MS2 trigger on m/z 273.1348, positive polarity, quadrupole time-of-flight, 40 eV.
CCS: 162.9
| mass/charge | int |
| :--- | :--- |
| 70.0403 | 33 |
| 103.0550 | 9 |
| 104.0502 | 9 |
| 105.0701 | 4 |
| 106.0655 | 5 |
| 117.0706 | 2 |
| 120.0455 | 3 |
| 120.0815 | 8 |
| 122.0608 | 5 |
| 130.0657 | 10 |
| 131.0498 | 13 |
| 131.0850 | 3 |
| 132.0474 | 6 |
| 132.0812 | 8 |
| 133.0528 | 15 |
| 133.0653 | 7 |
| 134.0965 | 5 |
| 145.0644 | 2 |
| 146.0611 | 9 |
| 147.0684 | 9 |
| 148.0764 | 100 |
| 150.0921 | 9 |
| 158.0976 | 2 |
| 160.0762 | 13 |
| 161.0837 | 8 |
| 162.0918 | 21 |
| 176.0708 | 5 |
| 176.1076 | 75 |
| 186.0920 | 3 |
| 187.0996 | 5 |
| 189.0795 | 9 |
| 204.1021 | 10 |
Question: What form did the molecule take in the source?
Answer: [M+H]+
Question: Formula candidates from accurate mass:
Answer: C6H18ClFN8O (-0.3 ppm), C14H16N4O2 (+0.7 ppm), C13H20O6 (+5.6 ppm), C11H22F2O3S (+6.4 ppm), C9H22FN2O4P (-9.5 ppm); 21 CHNOPSFCl formulas within 10 ppm
Question: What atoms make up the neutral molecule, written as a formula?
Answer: C14H16N4O2
Question: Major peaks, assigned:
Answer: 176.1076 C11H14NO+, 148.0764 C9H10NO+, 70.0403 C2H4N3+
Question: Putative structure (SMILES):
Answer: CC(C(=O)N1CCCc2cccc(O)c21)n1cncn1
Question: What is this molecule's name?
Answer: 1-(8-hydroxy-1,2,3,4-tetrahydroquinolin-1-yl)-2-(1H-1,2,4-triazol-1-yl)propan-1-one
